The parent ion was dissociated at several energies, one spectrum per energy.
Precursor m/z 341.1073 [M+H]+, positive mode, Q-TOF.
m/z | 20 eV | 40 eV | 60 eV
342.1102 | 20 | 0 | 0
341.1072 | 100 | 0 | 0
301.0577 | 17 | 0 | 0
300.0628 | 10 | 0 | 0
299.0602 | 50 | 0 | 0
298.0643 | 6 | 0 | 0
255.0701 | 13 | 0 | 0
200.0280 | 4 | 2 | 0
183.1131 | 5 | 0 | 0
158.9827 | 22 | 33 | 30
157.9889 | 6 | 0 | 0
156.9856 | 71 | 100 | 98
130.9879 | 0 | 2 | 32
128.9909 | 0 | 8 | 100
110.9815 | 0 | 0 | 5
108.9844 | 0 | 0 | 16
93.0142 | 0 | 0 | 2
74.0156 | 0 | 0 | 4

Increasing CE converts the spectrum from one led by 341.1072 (C16H19ClFN2O3+) to one led by 128.9909 (C6H3ClF+).
- What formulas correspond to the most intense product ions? 299.0602 C13H13ClFN2O3+; 255.0701 C12H13ClFN2O+; 156.9856 C7H3ClFO+; 128.9909 C6H3ClF+; 108.9844 C6H2Cl+
- Give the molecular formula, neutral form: C16H18ClFN2O3
- Structure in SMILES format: CC1CC(N2CCN(C(=O)c3ccc(F)cc3Cl)CC2)C(=O)O1
